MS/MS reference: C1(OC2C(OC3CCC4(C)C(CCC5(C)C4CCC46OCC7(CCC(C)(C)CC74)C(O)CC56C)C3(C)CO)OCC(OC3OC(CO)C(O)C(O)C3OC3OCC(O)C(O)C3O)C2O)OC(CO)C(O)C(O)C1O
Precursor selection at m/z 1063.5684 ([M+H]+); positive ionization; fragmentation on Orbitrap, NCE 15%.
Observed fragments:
233.190 / 126 C16H25O+, 259.081 / 196 C11H15O7+, 265.092 / 125 C10H17O8+, 295.103 / 521 C11H19O9+, 421.348 / 150 C30H45O+, 439.358 / 530 C30H47O2+, 457.368 / 1000 C30H49O3+, 589.407 / 125
